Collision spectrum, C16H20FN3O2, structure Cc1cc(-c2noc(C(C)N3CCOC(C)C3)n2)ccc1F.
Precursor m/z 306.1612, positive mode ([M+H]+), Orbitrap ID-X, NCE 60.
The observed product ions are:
* (128.107,1000)
* (70.065,169)
* (84.081,88)
* (98.097,86)
* (42.034,64)
* (110.097,28)
* (82.065,27)
* (116.050,25)
* (265.098,21)
* (56.050,20)
